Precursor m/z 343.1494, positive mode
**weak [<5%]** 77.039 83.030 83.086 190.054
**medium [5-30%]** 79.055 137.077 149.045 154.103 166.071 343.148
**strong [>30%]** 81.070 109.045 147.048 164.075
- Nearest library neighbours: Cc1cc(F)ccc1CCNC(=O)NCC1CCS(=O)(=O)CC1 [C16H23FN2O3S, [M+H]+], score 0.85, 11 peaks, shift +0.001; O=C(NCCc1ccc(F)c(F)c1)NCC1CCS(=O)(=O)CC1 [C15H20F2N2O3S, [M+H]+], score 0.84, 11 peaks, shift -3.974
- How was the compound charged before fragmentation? [M+H]+
- What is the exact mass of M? 342.1413
- Which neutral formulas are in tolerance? C16H23FN2O3S (+2.3 ppm), C16H26ClF3S (+7.4 ppm), C10H24Cl2N8O (-8.4 ppm); 63 CHNOPSFCl formulas within 10 ppm
- Formula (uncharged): C16H23FN2O3S
- Formula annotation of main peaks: 164.075 C6H14NO2S+; 147.048 C6H11O2S+; 81.070 C6H9+
- Notable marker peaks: 109.045 = fluorobenzyl
- Substructures: sulfone, urea, benzene ring, aryl fluoride
- SMILES: CC(Cc1ccc(F)cc1)NC(=O)NCC1CCS(=O)(=O)CC1
- Compound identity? 1-[(1,1-dioxo-1lambda6-thian-4-yl)methyl]-3-[1-(4-fluorophenyl)propan-2-yl]urea
- Instrument: Bruker timsTOF Pro 2
- CE: 20/40/60 eV combined
- Collision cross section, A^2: 174.4
